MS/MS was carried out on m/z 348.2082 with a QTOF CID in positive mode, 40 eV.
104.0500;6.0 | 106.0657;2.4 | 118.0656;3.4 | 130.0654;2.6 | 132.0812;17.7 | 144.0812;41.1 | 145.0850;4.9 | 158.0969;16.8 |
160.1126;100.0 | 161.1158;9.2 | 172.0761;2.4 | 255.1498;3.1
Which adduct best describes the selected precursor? [M+H]+. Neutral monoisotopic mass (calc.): 347.1998. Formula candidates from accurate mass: C22H25N3O (+3.3 ppm), C11H25N9O4 (-5.8 ppm), C15H22FN9 (+7.8 ppm), C16H30ClN3O3 (+9.7 ppm); 26 CHNOPSFCl formulas within 10 ppm. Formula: C22H25N3O. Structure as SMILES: Cc1cccc2c(CC(=O)NC3CCCN(c4ccccc4)C3)c[nH]c12.
